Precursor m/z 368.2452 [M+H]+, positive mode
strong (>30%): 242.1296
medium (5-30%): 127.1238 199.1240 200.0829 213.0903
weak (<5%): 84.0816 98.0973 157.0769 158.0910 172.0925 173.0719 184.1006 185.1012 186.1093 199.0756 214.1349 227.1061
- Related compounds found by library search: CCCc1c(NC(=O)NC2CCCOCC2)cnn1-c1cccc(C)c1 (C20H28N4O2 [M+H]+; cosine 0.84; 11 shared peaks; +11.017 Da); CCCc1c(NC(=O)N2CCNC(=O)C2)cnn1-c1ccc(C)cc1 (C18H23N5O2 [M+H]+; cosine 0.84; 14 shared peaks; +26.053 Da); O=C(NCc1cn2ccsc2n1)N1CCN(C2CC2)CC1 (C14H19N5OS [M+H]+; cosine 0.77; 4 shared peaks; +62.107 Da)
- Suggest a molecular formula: C21H29N5O
- Key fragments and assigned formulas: 242.1296 C14H16N3O+, 213.0903 C12H11N3O+, 200.0829 C11H10N3O+, 199.1240 C13H15N2+, 127.1238 C7H15N2+
- Proposed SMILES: CCCc1c(NC(=O)N2CCN(C3CC3)CC2)cnn1-c1cccc(C)c1
- Instrument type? Bruker timsTOF Pro 2
- CE: 40 eV
- CCS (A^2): 202.7
